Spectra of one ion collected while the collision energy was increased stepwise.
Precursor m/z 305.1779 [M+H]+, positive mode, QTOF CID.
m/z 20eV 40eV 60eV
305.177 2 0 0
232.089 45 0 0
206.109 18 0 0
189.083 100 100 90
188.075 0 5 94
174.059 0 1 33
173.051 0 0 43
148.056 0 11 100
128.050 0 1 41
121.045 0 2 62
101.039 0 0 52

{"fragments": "232.089 C12H11FN3O+; 206.109 C11H13FN3+; 189.083 C11H10FN2+; 188.075 C11H9FN2+; 174.059 C10H7FN2+; 173.051 C10H6FN2+", "formula": "C16H21FN4O", "smiles": "CC(C)CNC(=O)NC(c1cccc(F)c1)c1nccn1C"}
